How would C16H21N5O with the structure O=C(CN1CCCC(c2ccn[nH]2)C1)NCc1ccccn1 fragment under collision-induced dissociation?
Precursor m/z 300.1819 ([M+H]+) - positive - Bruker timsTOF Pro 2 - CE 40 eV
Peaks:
mz	Abundance
81.0452	3
82.0657	4
95.0610	3
107.0607	3
121.0764	26
133.0765	2
135.0920	7
164.1187	100
CCS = 176.0
